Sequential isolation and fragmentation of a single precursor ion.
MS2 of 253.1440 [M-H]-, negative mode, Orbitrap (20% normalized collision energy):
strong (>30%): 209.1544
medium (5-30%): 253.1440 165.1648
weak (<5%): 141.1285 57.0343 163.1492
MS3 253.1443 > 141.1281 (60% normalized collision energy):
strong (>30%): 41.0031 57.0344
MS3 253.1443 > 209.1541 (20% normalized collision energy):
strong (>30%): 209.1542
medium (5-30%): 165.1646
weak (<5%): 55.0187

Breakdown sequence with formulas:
C14H21O4- -(C5H4O3)-> C9H17O-
C14H21O4- -(CO2)-> C13H21O2-
Question: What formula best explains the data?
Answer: C14H22O4
Question: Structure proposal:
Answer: C=C1C(=O)OC(CCCCCCCC)C1C(=O)O
